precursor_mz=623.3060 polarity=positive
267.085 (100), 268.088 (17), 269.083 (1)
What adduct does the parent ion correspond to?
[2M+Na]+
What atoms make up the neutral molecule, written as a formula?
C16H20N4O2
Best-matching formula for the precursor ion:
C32H40N8NaO4+
Assigned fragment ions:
267.085 C12H12N4NaO2+
Name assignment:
tert-butyl (2S)-1-{pyrido[2,3-b]pyrazin-6-yl}pyrrolidine-2-carboxylate
Elucidated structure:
CC(C)(C)OC(=O)C1CCCN1c1ccc2nccnc2n1
Instrument:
Bruker timsTOF Pro 2
Which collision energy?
60 eV
CCS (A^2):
239.2
